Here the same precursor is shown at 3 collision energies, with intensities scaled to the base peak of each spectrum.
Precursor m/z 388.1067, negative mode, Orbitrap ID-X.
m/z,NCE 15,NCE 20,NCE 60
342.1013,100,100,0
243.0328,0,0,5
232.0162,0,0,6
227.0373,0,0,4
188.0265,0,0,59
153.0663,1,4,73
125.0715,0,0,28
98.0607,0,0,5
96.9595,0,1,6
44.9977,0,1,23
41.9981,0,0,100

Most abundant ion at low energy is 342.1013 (C18H17ClN3O2-); at high energy it is 41.9981 (CNO-).
Adduct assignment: [M+HCOO]-
Identify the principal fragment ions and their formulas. 342.1013 C18H17ClN3O2-, 188.0265 C11H7ClN-, 153.0663 C7H9N2O2-, 125.0715 C6H9N2O-, 41.9981 CNO-
Formula: C18H18ClN3O2
Proposed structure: O=C(CNC(=O)c1cncc(-c2ccc(Cl)cc2)c1)NCC1CC1
Best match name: 2-{[5-(4-chlorophenyl)pyridin-3-yl]formamido}-N-(cyclopropylmethyl)acetamide
